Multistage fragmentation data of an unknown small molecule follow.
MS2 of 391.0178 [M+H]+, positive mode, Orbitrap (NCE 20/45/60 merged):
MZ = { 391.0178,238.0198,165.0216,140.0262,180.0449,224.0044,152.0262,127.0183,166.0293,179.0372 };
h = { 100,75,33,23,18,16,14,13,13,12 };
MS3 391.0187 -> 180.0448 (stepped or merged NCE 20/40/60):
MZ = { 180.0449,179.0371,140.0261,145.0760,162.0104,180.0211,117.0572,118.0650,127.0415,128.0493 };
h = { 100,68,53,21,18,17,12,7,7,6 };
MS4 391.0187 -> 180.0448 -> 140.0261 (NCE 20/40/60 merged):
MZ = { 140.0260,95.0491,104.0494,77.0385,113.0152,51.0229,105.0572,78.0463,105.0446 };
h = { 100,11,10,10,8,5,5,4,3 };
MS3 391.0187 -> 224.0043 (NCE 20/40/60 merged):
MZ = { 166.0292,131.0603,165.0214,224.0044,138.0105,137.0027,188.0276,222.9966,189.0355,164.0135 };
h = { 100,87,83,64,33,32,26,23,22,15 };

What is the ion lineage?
C17H13Cl2N4OS+ -(C8H6ClNO)-> C9H7ClN3S+
1. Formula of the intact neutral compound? C17H12Cl2N4OS
2. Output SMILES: O=C1CN2NC(=S)N(c3ccc(Cl)cc3)C2=CN1c1ccc(Cl)cc1
